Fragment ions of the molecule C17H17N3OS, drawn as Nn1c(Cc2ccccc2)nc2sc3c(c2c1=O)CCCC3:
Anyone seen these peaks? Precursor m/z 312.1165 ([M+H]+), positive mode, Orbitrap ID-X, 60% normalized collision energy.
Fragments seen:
over 30%: m/z 132.0440 253.0429 [C14H9N2OS+] 267.0587 [C15H11N2OS+] 295.0901 [C17H15N2OS+]
5 to 30%: m/z 91.0538 [C7H7+] 117.0569 118.0647 122.0055 150.0368 151.0082 180.0475 205.0429 [C10H9N2OS+] 206.0632 234.0785 261.1020 266.0509 [C15H10N2OS+] 268.0670 [C15H12N2OS+] 282.0949 293.0744 296.0979 [C17H16N2OS+]
